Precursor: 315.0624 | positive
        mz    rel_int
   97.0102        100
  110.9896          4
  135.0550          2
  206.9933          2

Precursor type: [M+H]+
exact_mass_neutral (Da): 314.0548
Give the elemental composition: C16H14N2OS2
What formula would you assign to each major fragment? 110.9896 C5H3OS+; 97.0102 C5H5S+
Structure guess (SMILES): c1(CN(Cc2ccsc2)C(=O)c2ccsc2)ccccn1
MS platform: Orbitrap ID-X
Energy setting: NCE 30%
